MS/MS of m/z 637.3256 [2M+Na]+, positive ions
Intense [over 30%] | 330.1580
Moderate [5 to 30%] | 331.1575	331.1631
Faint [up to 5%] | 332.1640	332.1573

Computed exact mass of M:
307.1685
Formula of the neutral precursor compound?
C19H21N3O
Which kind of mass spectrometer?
Bruker timsTOF Pro 2
Energy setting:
20 eV
CCS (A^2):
238.4
